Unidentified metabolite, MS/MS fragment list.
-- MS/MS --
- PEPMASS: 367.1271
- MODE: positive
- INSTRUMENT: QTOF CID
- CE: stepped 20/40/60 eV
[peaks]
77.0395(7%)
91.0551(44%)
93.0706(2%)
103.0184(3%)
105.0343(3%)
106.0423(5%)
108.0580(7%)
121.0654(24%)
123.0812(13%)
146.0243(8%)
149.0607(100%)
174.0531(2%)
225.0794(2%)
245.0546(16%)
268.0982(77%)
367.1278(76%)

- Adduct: [M+H]+
- Molecular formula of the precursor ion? C18H18F3N2O3+
- What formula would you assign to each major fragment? 268.0982 C16H14NO3+; 245.0546 C10H8F3N2O2+; 103.0184 C7H3O+
- Formula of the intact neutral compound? C18H17F3N2O3
- DBE: 10
- Please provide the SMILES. COc1cc(C(=O)Nc2cccc(C(=O)NCC(F)(F)F)c2)ccc1C
